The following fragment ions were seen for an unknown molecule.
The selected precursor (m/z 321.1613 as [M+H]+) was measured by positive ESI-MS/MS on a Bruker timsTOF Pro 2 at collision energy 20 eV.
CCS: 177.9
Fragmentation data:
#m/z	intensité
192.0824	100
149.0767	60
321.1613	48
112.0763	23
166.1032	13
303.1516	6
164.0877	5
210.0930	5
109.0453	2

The [M+H]+ assignment implies a neutral mass of 321.1613 - 1.0073 = 320.1540 Da.
formula_candidates=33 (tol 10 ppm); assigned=C17H21FN2O3; error=+1.3 ppm; rdbe=8
Major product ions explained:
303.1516 C17H20FN2O2+, loss of water (H2O)
192.0824 C11H11FNO+, loss of C6H11NO2
166.1032 C10H13FN+, loss of C7H9NO3
149.0767 C10H10F+, loss of C7H12N2O3
112.0763 C6H10NO+, loss of C11H12FNO2
Which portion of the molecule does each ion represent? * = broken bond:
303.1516 *C(=O)C1CCC(NC(=O)N2CCC(c3ccccc3F)C2)C1
192.0824 *C(=O)N1CCC(c2ccccc2F)C1
166.1032 *N1CCC(c2ccccc2F)C1
149.0767 *CCC(C*)c1ccccc1F
Compound: O=C(O)C1CCC(NC(=O)N2CCC(c3ccccc3F)C2)C1; Formula: C17H21FN2O3
WARNING: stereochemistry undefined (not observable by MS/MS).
